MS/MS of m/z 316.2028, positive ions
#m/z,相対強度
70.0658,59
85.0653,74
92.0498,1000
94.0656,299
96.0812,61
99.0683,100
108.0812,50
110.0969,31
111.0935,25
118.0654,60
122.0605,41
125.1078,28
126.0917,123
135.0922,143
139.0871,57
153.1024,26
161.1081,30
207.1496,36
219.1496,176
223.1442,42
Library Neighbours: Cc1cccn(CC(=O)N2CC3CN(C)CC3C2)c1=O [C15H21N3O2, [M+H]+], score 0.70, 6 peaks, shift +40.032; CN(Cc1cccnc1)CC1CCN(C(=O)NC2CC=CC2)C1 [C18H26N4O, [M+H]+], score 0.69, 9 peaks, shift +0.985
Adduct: [M+H]+
Formula: C18H25N3O2
Fragments: 219.1496 C13H19N2O+; 135.0922 C8H11N2+; 126.0917 C7H12NO+; 94.0656 C6H8N+; 92.0498 C6H6N+
Diagnostic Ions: 70.0658 = pyrrolinium (proline/pyrrolidine immonium)
Smiles: C1CC1N1CCC(N(Cc2cccnc2)CC2CCCO2)C1=O
Instrument: Bruker timsTOF Pro 2
Collision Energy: 40 eV
Ccs: 177.1
